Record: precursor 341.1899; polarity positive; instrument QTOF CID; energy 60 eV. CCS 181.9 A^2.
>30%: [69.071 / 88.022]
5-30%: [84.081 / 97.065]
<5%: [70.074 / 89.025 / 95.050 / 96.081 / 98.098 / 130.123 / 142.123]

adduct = [M+H]+
formula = C17H28N2O3S
smiles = CCOC1CCN(C(=O)C2CSCN2C(=O)C2CCCC2)CC1
